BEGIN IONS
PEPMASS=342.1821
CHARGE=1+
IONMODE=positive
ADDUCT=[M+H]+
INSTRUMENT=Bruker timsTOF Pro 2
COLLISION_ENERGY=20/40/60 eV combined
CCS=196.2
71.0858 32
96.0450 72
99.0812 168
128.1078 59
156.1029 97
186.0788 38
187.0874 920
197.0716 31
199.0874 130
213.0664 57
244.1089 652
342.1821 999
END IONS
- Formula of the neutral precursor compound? C19H23N3O3
- What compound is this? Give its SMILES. CC(C)(C)CC(=O)NCC(=O)Nc1cccc(Oc2ccncc2)c1
